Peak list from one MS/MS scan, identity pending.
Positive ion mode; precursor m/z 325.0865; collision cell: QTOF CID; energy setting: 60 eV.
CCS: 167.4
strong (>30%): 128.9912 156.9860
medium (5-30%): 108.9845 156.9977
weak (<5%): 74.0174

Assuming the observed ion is [M+H]+, M is 325.0865 - 1.0073 = 324.0792 Da.
Of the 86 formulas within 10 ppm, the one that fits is C14H14ClFN4O2 (+0.9 ppm, RDBE 9).
Peak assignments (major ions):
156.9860 C7H3ClFO+, loss of C7H12N4O
128.9912 C6H3ClF+, loss of C8H12N4O2
108.9845 C6H2Cl+, loss of C8H13FN4O2
Substructure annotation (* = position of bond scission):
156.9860 *C(=O)c1ccc(F)cc1Cl
128.9912 *c1ccc(F)cc1Cl
108.9845 *c1ccc(*)c(Cl)c1
Best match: 4-[1-(2-chloro-4-fluorobenzoyl)piperidin-4-yl]-4,5-dihydro-1H-1,2,4-triazol-5-one (C14H14ClFN4O2), SMILES O=C(c1ccc(F)cc1Cl)N1CCC(n2cn[nH]c2=O)CC1
